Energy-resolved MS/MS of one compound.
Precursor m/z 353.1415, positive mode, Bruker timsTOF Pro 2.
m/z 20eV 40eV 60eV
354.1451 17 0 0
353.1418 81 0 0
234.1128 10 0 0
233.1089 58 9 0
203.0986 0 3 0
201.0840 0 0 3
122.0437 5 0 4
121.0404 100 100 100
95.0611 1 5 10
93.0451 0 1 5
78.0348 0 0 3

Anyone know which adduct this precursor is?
[M+H]+
Key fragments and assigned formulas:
233.1089 C13H14FN2O+
Candidate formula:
C19H17FN4O2
In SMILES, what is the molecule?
O=C(Nc1ccncc1)C1CCOC1c1ccnn1-c1ccc(F)cc1
